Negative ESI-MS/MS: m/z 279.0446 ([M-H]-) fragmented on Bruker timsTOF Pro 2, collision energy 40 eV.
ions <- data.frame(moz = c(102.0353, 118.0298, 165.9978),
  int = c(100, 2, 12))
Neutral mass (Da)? 280.0518. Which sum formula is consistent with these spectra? C12H12N2O4S. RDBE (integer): 8. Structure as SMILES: N#Cc1cccc(S(=O)(=O)N2CCCC2C(=O)O)c1. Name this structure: 1-(3-cyanobenzenesulfonyl)pyrrolidine-2-carboxylic acid.
